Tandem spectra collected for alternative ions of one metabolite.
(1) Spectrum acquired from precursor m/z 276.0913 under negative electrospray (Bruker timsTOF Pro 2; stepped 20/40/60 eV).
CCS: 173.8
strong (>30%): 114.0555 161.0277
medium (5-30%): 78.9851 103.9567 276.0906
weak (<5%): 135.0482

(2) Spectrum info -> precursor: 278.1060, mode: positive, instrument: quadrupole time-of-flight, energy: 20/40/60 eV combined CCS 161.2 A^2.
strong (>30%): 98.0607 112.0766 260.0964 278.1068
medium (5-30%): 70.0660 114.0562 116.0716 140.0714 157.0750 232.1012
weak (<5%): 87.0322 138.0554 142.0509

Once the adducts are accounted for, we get 277.0986 from 276.0913 as [M-H]-; 277.0987 from 278.1060 as [M+H]+.
Question: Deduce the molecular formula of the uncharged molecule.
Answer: C11H19NO5S
Question: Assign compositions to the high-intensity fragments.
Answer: from the [M+H]+ precursor, 260.0964 C11H18NO4S+; 140.0714 C7H10NO2+; 116.0716 C5H10NO2+; 112.0766 C6H10NO+; 98.0607 C5H8NO+
Question: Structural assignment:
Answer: C(=O)(O)C1CCN(C(=O)CS(=O)(=O)CC(C)C)C1
